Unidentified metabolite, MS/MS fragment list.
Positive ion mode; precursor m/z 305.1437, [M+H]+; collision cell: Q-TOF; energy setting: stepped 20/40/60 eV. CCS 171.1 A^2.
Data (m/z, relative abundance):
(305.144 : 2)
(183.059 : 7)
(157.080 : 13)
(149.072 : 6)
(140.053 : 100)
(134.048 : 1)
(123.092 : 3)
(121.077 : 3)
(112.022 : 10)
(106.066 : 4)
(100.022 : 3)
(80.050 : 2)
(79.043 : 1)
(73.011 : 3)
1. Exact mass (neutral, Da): 304.1358
2. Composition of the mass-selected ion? C15H21N4OS+
3. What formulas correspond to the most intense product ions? 157.080 C7H13N2S+; 140.053 C7H10NS+; 112.022 C5H6NS+
4. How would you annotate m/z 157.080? C7H13N2S+
5. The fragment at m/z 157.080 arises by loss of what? C8H8N2O
6. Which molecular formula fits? C15H20N4OS
7. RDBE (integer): 8
8. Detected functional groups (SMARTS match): urea, pyridine, thiazole
9. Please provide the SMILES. CCC(NC(=O)NC(C)c1ccncc1)c1nc(C)cs1
10. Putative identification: 3-[1-(4-methyl-1,3-thiazol-2-yl)propyl]-1-[1-(pyridin-4-yl)ethyl]urea
